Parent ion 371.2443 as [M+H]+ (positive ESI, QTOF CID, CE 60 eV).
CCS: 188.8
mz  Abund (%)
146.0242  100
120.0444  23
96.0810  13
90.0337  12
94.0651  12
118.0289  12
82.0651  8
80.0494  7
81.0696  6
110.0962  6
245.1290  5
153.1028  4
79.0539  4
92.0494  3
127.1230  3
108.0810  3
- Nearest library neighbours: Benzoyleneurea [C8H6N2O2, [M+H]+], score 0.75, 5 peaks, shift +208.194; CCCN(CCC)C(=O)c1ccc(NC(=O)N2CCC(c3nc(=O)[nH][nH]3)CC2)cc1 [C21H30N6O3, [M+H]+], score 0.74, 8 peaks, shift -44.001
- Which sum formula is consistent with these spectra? C21H30N4O2
- In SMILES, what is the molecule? CC1CCCCN1C(=O)c1ccc(NC(=O)N2CC3CCNCC3C2)cc1
